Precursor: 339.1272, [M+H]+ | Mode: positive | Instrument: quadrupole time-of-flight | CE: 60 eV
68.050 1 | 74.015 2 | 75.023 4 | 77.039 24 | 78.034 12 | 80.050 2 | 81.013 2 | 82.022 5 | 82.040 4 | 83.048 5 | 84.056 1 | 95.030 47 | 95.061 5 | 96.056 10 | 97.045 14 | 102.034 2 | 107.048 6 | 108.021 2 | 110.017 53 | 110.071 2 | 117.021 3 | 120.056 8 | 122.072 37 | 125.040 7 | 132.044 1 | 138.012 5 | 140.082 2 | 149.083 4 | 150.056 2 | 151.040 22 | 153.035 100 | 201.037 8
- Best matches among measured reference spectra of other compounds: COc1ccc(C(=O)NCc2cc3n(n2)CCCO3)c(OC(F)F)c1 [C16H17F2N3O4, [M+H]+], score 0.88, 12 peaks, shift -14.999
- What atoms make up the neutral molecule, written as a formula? C15H16F2N4O3
- Substructure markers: 77.039 = phenyl
- Contained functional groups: amide, methoxy, benzene ring
- SMILES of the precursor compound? COc1ccc(C(=O)NC2CCc3ncnn3C2)c(OC(F)F)c1
